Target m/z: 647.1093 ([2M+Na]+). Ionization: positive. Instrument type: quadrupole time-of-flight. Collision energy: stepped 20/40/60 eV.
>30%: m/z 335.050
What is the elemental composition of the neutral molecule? C13H16N2O3S2.
